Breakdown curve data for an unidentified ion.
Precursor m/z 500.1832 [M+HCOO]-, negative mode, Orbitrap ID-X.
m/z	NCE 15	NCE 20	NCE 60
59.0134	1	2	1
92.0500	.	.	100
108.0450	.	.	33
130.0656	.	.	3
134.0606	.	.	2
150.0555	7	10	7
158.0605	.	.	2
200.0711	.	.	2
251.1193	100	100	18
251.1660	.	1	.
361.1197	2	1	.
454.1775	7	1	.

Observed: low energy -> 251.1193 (C16H15N2O-) base peak; high energy -> 92.0500 (C6H6N-) base peak.
1. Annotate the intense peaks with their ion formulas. 251.1193 C16H15N2O-; 150.0555 C8H8NO2-; 108.0450 C6H6NO-; 92.0500 C6H6N-
2. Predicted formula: C27H25N3O4
3. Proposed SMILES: c1cccc2c1OC(C(=O)N1c3ccccc3CCC1C(=O)Nc1ccccc1)CN2C(C)=O
